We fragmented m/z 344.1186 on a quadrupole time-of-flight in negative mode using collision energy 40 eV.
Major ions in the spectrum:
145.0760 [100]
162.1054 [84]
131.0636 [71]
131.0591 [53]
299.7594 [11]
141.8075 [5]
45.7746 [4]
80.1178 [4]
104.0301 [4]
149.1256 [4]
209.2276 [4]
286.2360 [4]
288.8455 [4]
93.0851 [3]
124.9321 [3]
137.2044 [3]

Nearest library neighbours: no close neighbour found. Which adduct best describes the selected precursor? [M-H]-. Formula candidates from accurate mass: C14H21FN3O4P (+1.5 ppm), C16H16F5N3 (-1.6 ppm), C18H20ClN3O2 (+4.3 ppm), C13H21Cl2N7 (+6.7 ppm), C10H17FN9O2P (+9.2 ppm); 62 CHNOPSFCl formulas within 10 ppm. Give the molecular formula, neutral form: C18H20ClN3O2. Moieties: amide, methoxy, benzene ring, imidazole, aryl chloride. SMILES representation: COc1ccc(Cl)cc1CC(=O)N1CCc2nc[nH]c2C12CCC2.
